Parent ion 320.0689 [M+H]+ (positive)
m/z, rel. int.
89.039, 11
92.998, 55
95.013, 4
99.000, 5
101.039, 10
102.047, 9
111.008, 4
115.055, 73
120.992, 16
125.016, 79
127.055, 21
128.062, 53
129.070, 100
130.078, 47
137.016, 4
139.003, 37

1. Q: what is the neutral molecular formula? C16H14ClNO4
2. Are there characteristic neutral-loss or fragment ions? 125.016 = chlorobenzyl
3. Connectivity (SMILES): O=C(O)c1coc(C(=O)NCC2(c3ccccc3Cl)CC2)c1
4. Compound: 5-({[1-(2-chlorophenyl)cyclopropyl]methyl}carbamoyl)furan-3-carboxylic acid
5. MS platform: Bruker timsTOF Pro 2
6. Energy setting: 60 eV
7. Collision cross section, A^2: 172.7
